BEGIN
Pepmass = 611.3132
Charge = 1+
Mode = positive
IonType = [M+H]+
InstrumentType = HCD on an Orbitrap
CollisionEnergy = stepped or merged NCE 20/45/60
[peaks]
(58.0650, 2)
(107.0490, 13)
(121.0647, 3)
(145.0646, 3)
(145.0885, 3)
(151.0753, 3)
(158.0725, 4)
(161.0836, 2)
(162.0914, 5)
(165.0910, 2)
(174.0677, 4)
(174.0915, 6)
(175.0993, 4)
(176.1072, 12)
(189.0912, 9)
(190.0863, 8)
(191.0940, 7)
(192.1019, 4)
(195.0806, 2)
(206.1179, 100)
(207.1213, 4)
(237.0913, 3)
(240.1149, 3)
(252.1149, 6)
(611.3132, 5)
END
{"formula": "C37H42N2O6", "smiles": "COc1cc2c(cc1OC)C(Cc1ccc(O)c(Oc3cc4c(cc3OC)CCN(C)C4Cc3ccc(O)cc3)c1)N(C)CC2", "name": "Liensinine", "main_genus": "Nelumbo"}
